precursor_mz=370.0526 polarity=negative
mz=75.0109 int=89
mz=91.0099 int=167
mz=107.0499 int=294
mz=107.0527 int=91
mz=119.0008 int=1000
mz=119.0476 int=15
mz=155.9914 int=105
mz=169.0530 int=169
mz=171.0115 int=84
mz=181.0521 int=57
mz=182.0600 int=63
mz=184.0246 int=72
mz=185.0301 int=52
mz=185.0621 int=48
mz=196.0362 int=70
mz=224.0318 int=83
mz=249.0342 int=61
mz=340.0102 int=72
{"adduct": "[M-H]-", "formula": "C16H18ClNO5S", "smiles": "COc1cc(NS(=O)(=O)c2cc(C)ccc2OC)c(OC)cc1Cl", "instrument": "Bruker timsTOF Pro 2", "collision_energy": "60 eV", "ccs": "181.0"}
